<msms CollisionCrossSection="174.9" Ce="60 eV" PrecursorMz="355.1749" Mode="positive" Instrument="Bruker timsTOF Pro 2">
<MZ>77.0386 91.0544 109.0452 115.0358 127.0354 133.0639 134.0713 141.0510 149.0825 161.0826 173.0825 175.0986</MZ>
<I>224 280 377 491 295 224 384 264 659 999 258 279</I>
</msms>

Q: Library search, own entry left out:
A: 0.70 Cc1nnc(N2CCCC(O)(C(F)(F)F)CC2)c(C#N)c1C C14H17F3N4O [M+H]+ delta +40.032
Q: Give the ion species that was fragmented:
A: [M+H]+
Q: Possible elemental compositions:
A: C17H21F3N4O (+2.5 ppm), C15H18N10O (+3.2 ppm), C18H30Cl2F2 (-4.6 ppm), C16H31FO3S2 (-6.3 ppm); 51 CHNOPSFCl formulas within 10 ppm
Q: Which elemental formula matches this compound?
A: C17H21F3N4O
Q: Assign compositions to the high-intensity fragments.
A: 173.0825 C9H9N4+; 161.0826 C8H9N4+; 149.0825 C7H9N4+; 141.0510 C8H7F2+; 134.0713 C7H8N3+; 127.0354 C7H5F2+; 115.0358 C6H5F2+; 91.0544 C7H7+
Q: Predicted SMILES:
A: Cc1nnc(N2CCC(C(F)(F)F)C3(CCOCC3)C2)c(C#N)c1C
Q: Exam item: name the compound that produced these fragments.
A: 5,6-dimethyl-3-[5-(trifluoromethyl)-9-oxa-2-azaspiro[5.5]undecan-2-yl]pyridazine-4-carbonitrile
